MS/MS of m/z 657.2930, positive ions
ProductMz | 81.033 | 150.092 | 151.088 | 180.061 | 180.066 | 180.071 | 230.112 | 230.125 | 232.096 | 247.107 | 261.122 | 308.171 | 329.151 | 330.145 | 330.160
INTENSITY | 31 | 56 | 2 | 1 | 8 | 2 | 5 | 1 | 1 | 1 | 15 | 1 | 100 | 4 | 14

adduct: [2M+H]+
formula: C18H20N2O4
smiles: CCOc1ccc(N2CC(C(=O)NCc3ccco3)CC2=O)cc1
name: 1-(4-ethoxyphenyl)-N-[(furan-2-yl)methyl]-5-oxopyrrolidine-3-carboxamide
instrument: Bruker timsTOF Pro 2
collision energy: 40 eV
ccs: 255.8
